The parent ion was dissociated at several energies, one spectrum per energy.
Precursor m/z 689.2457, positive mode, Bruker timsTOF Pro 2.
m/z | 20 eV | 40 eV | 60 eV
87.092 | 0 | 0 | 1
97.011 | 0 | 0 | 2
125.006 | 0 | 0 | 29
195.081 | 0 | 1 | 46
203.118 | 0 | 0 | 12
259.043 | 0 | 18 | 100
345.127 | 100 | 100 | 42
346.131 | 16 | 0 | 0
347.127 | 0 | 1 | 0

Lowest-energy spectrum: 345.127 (C18H21N2O3S+) on top. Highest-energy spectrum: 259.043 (C14H11O3S+) on top.
Question: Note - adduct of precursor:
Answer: [2M+H]+
Question: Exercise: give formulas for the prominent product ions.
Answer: 345.127 C18H21N2O3S+, 259.043 C14H11O3S+, 203.118 C12H15N2O+, 125.006 C6H5OS+
Question: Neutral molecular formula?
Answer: C18H20N2O3S
Question: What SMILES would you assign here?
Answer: c1(CS(=O)(=O)c2ccccc2)ccccc1C(=O)N1CCC(N)C1
